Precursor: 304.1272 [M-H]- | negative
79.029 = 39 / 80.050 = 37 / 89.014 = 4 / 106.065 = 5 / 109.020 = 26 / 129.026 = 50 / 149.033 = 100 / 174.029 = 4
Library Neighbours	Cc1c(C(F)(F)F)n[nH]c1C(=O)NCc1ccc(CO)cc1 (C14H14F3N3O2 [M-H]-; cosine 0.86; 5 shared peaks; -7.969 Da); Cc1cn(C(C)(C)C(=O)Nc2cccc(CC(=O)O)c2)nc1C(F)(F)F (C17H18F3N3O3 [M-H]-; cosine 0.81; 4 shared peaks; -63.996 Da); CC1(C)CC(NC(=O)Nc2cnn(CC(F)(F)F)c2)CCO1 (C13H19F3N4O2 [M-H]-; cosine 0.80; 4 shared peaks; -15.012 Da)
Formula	C13H18F3N3O2
Fragments	149.033 C5H4F3N2-, 129.026 C5H3F2N2-, 79.029 C4H3N2-
Name	N-(3-ethoxycyclobutyl)-N,4-dimethyl-3-(trifluoromethyl)-1H-pyrazole-5-carboxamide
Smiles	FC(F)(F)c1n[nH]c(C(=O)N(C)C2CC(OCC)C2)c1C
Instrument	Bruker timsTOF Pro 2
Collision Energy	60 eV
Ccs	183.3
